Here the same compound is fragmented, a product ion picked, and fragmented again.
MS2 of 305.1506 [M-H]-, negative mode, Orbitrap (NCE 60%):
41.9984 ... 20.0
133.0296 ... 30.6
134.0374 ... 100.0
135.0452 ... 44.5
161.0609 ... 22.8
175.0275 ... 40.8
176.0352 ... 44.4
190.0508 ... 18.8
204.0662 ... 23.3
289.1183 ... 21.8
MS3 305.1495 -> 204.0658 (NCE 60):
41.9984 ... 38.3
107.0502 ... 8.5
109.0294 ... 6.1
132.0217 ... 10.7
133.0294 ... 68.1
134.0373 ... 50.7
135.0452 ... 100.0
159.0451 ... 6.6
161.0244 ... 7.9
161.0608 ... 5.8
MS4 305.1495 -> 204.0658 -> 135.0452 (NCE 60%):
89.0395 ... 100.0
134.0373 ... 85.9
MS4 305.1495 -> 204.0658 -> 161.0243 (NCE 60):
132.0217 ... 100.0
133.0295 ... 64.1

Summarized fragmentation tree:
C16H21N2O4- -(C5H11NO)-> C11H10NO3- -(C3H3NO)-> C8H7O2-
C16H21N2O4- -(C5H11NO)-> C11H10NO3- -(C2H5N)-> C9H5O3-
Which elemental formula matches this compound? C16H22N2O4
Compound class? Cinnamic acids and derivatives / Hydroxycinnamic acids and derivatives
Proposed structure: COc1cc(C=CC(=O)NCCCCNC(C)=O)ccc1O
So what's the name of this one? (E)-N-(4-acetamidobutyl)-3-(4-hydroxy-3-methoxyphenyl)prop-2-enamide
